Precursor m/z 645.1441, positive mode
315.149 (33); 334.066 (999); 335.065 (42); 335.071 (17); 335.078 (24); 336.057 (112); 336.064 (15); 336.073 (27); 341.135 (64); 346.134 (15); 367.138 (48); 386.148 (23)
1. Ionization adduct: [2M+Na]+
2. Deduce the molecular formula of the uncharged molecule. C13H17N3O2S2
3. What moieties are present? sulfonamide, benzene ring
4. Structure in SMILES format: CC(C)c1nnc(NS(=O)(=O)CCc2ccccc2)s1
5. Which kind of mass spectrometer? Bruker timsTOF Pro 2
6. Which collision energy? 40 eV
7. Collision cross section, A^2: 239.3
